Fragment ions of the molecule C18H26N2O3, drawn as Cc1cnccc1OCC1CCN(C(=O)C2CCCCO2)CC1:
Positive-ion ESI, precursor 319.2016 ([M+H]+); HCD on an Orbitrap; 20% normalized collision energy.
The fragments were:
strong (>30%): 210.1487 98.0960
medium (5-30%): 319.2018 85.0645
weak (<5%): 182.1537 110.0597
